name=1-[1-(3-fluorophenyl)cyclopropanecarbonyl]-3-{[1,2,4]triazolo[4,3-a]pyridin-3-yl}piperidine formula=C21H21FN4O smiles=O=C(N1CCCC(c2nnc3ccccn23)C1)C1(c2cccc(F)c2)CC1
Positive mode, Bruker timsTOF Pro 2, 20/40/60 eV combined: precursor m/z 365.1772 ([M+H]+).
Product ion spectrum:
big peaks: 135.0612 [C9H8F+] 365.1778 [C21H22FN4O+]. mid-size peaks: 109.0453 [C7H6F+] 115.0548 133.0458 [C9H6F+]. small peaks: 163.0560 [C10H8FO+] 174.1034 203.1299.
CCS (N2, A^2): 176.0
